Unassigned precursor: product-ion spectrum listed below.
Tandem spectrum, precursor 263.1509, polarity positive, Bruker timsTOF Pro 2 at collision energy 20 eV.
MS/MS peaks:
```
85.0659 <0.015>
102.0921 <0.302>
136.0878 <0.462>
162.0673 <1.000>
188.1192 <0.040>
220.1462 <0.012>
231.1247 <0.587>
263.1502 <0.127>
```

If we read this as [M+H-CH3OH]+, the neutral should be 263.1509 + 31.0189 = 294.1698 Da.
Within 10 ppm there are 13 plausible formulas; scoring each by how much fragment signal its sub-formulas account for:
C11H23FN4O4 -1.7 ppm, 100%
C14H22N4O3 +2.2 ppm, 100%
C12H27N2O4P -3.4 ppm, 100%
C13H27ClN2O3 -4.0 ppm, 100%
C8H23N8O2P +5.7 ppm, 100%
Tied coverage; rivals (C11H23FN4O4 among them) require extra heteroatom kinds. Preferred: C14H22N4O3, +2.2 ppm, RDBE 6.
Which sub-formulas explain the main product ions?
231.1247 C12H15N4O+, loss of methanol (CH4O)
162.0673 C8H8N3O+, loss of C5H11NO
136.0878 C7H10N3+, loss of C6H9NO2
102.0921 C5H12NO+, loss of C8H7N3O
Fragment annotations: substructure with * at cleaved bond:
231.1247 *C(*)C(CC)NC(=O)Nc1ccc(C2CC2)nn1
162.0673 *C(=O)Nc1ccc(C2CC2)nn1
136.0878 *Nc1ccc(C2CC2)nn1
Answer: C14H22N4O3, CCC(NC(=O)Nc1ccc(C2CC2)nn1)C(OC)OC
